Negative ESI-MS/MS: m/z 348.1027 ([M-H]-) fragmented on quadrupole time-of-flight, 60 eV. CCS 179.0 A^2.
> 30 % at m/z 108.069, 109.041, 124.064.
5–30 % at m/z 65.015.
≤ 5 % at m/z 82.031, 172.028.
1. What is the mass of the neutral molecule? 349.1096
2. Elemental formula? C16H19N3O4S
3. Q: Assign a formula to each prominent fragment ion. 108.069 C6H8N2-; 65.015 C3HN2-
4. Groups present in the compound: carboxylic acid; aniline nitrogen; sulfonamide; benzene ring; imidazole
5. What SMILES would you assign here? CC(C)c1nc(S(=O)(=O)N2CCCc3cc(C(=O)O)ccc32)c[nH]1
